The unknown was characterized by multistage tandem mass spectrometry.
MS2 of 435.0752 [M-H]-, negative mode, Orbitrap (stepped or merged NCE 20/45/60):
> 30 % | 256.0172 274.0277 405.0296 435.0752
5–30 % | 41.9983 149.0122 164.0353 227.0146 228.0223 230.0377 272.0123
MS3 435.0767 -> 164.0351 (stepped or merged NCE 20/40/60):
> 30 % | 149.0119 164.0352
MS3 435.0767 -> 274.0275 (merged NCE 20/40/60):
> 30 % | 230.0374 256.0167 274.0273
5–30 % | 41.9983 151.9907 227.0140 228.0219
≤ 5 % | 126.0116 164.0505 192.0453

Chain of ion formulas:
C23H16ClN2O5- -(C15H10ClNO2)-> C8H6NO3-
FORMULA: C23H17ClN2O5
SMILES: COc1ccc(OC)c(NC(=O)c2ccc3c(c2)C(=O)N(c2ccc(Cl)cc2)C3=O)c1
NAME: 2-(4-chlorophenyl)-N-(2,5-dimethoxyphenyl)-1,3-dioxo-2,3-dihydro-1H-isoindole-5-carboxamide
